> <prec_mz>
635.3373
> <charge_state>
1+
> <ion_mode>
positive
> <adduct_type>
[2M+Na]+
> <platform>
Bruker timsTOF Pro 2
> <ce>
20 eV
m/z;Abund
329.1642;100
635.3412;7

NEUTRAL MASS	306.1744
FORMULA	C17H23FN2O2
